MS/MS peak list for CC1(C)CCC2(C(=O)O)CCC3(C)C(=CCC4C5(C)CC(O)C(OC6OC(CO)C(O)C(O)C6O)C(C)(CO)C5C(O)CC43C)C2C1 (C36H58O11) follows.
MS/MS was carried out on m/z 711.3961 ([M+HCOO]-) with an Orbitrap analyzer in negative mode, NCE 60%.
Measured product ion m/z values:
59.0135 ; intensité 100
71.0135 ; intensité 75
101.0241 ; intensité 55
113.0244 ; intensité 35
